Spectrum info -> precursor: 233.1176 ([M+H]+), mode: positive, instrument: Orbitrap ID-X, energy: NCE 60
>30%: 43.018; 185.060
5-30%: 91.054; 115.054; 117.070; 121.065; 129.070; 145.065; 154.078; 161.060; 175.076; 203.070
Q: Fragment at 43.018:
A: C2H3O+
Q: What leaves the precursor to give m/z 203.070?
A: C2H6
Q: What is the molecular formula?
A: C14H16O3
Q: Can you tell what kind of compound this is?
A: Organoheterocyclic compounds > Benzopyrans > 1-benzopyrans
Q: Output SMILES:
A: COc1cc2c(cc1C(C)=O)C=CC(C)(C)O2
Q: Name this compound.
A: Encecalin
Q: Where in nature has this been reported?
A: Encelia farinosa, Tithonia diversifolia, Helianthella quinquenervis, Centromadia fitchii, among others
